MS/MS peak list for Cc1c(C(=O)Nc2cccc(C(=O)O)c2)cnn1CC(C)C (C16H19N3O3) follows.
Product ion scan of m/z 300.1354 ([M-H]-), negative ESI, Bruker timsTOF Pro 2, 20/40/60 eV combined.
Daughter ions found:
300.134 100 / 200.082 66 / 137.108 34 / 81.045 21 / 92.050 20 / 256.145 19 / 214.099 7 / 162.020 3
